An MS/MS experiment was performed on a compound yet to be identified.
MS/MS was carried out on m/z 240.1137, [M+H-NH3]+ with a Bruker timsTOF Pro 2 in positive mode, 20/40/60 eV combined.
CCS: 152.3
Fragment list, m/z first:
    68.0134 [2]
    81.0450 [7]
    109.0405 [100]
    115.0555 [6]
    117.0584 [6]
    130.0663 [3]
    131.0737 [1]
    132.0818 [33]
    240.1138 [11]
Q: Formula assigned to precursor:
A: C14H14N3O+
Q: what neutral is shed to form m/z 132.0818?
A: C5H4N2O
Q: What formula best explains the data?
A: C14H16N4O
Q: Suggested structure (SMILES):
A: c12ccccc1C(N)C(NC(=O)c1nc[nH]c1C)C2
